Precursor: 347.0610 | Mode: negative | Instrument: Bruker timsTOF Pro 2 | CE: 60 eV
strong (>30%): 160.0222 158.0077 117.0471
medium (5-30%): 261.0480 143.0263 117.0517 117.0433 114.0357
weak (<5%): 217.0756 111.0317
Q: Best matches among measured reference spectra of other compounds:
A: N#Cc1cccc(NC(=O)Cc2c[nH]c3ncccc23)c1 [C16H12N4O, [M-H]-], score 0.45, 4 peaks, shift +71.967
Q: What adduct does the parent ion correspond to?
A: [M-H]-
Q: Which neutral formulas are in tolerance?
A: C18H12N4O2S (+0.5 ppm), C12H19F3O4S2 (+1.7 ppm), C15H13ClF4N2O (+8.7 ppm), C8H15F3N6O2S2 (+9.4 ppm); 118 CHNOPSFCl formulas within 10 ppm
Q: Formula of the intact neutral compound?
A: C18H12N4O2S
Q: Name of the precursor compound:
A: N-[4-(1,3,4-oxadiazol-2-yl)phenyl]-2-phenyl-1,3-thiazole-4-carboxamide
Q: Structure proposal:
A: O=C(Nc1ccc(-c2nnco2)cc1)c1csc(-c2ccccc2)n1
